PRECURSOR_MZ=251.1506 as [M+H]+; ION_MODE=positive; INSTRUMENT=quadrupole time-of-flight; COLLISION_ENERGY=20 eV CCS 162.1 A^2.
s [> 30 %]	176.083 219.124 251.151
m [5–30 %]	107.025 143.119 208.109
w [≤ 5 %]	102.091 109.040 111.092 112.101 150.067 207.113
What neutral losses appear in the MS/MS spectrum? CH4O (methanol) to 219.124. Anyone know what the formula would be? C12H18N4O2. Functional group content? amide; methoxy; tertiary amine; piperazine; pyrimidine. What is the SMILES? COCCN1CCN(C(=O)c2cncnc2)CC1. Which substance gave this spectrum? 5-[4-(2-methoxyethyl)piperazine-1-carbonyl]pyrimidine.
